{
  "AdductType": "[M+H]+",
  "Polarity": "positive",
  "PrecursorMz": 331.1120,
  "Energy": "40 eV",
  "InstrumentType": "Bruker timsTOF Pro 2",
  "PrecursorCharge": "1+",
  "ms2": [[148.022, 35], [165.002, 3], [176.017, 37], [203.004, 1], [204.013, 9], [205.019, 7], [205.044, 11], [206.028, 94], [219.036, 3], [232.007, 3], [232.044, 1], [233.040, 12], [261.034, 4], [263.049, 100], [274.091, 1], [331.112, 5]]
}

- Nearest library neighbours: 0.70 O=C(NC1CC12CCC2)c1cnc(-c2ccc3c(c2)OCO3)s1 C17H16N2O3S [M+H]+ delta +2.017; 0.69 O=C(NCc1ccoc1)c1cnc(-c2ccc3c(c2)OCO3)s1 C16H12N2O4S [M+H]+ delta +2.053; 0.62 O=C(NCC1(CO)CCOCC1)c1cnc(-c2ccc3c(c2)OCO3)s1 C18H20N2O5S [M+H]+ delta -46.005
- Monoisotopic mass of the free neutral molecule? 330.1038
- What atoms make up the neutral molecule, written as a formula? C17H18N2O3S
- Note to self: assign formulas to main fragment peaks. 263.049 C12H11N2O3S+; 233.040 C11H9N2O2S+; 206.028 C10H8NO2S+; 176.017 C9H6NOS+; 148.022 C8H6NS+
- rdbe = 10
- Can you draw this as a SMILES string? CC(C1CC1)N(C)C(=O)c1cnc(-c2ccc3c(c2)OCO3)s1
